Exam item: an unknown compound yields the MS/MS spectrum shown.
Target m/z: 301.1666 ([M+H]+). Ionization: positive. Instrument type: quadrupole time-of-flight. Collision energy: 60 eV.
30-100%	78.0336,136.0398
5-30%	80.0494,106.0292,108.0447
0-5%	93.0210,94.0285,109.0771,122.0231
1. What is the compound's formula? C16H20N4O2
2. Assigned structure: COc1ncccc1C(=O)N1CCCC(c2cc(C)[nH]n2)C1
